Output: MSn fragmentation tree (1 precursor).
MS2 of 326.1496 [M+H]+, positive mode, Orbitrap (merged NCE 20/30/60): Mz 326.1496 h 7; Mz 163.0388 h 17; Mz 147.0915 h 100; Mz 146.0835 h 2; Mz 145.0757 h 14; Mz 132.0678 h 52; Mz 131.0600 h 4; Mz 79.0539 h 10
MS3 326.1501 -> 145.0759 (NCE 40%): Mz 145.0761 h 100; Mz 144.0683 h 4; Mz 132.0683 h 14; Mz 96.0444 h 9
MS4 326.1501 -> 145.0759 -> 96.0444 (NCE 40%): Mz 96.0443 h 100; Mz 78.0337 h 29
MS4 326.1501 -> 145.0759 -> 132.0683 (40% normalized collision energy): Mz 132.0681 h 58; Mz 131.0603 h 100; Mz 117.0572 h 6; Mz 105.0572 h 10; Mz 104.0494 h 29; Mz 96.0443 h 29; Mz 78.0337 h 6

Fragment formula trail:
C18H20N3O3+ -(C9H11NO3)-> C9H9N2+ -(CH)-> C8H8N2+
{"formula": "C18H19N3O3", "smiles": "Cc1ccnc(C(NC(=O)c2ccc(CC(=O)O)cc2)C2CC2)n1"}
